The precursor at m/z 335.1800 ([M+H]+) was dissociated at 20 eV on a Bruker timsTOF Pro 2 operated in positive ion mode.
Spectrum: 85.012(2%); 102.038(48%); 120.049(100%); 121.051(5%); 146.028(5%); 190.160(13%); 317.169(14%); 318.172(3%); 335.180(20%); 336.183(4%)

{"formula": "C18H26N2O2S", "smiles": "O=C(NCC1(Cc2ccccc2)CCCC1)NC1CCS(=O)C1"}
